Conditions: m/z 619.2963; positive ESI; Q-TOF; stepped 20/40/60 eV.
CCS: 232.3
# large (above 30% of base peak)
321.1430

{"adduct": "[2M+Na]+", "neutral_mass": "298.1529", "formula": "C14H22N2O5", "smiles": "O=C(O)CC1CN(C(=O)CN2CCCCCC2=O)CCO1"}
